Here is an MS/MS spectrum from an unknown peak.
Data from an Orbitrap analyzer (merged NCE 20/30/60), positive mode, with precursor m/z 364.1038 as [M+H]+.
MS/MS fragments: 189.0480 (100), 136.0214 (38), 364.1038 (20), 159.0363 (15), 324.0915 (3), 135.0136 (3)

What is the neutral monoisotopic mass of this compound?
363.0965
Precursor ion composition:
C16H16F2N5OS+
Formula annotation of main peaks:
324.0915 C16H14N5OS+; 189.0480 C10H9N2S+; 159.0363 C6H5F2N2O+
What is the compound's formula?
C16H15F2N5OS
Calculate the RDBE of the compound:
11
Tentative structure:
Cn1ncc(C(=O)NCCc2nc(-c3ccccn3)cs2)c1C(F)F
